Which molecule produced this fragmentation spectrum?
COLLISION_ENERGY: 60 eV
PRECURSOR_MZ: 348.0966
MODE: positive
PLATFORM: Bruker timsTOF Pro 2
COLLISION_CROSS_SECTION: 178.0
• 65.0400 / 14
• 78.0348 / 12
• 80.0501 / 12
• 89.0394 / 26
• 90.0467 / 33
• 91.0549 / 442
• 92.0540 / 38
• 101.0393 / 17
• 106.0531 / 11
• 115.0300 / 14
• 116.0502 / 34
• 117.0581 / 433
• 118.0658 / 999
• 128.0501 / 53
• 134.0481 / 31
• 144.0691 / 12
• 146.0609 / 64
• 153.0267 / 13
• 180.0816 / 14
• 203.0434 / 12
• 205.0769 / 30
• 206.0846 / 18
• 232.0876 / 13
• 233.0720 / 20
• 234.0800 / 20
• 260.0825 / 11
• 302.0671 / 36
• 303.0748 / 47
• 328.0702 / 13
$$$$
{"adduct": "[M+H]+", "formula": "C17H12F3N3O2", "smiles": "C1(c2cccnc2)CC1C(=O)Nc1cccc2oc(C(F)(F)F)nc12", "name": "(1R,2R)-2-(pyridin-3-yl)-N-[2-(trifluoromethyl)-1,3-benzoxazol-4-yl]cyclopropane-1-carboxamide"}
